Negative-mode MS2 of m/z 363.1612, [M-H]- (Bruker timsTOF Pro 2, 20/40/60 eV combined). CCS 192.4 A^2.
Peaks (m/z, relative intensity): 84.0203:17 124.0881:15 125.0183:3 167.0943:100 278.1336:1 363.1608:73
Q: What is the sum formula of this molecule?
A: C16H24N6O2S
Q: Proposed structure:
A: C1CC(n2cn[nH]c2=O)CCN1C(=O)Nc1sc(C)nc1CC(C)C
